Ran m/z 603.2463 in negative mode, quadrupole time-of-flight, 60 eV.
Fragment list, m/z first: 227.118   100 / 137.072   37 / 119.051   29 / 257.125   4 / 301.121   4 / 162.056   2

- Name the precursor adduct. [2M-H]-
- Suggest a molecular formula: C16H18N2O4
- What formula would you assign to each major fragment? 227.118 C14H15N2O-; 137.072 C7H9N2O-; 119.051 C8H7O-
- Assigned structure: C1CCCC1(C#N)C(=O)NCc1ccc(OC)c(C(=O)O)c1
